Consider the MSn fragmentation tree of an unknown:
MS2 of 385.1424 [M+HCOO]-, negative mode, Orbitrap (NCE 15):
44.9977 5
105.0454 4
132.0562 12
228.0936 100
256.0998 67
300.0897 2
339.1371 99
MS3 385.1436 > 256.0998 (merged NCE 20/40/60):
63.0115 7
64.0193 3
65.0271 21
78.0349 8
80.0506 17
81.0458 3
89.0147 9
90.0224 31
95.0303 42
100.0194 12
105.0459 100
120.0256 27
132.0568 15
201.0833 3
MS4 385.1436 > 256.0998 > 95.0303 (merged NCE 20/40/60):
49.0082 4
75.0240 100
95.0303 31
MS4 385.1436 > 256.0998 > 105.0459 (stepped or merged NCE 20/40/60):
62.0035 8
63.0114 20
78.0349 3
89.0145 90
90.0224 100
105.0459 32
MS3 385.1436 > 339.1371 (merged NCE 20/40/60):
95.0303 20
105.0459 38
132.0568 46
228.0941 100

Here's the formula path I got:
C18H18FN6O3- -(C5H7NO3)-> C13H11FN5- -(C7H7N5)-> C6H4F-
C18H18FN6O3- -(CH2O2)-> C17H16FN6O-
{"formula": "C17H17FN6O", "smiles": "Cn1cc(-c2cn(C(C(=O)NC3CC3)c3ccc(F)cc3)nn2)cn1"}
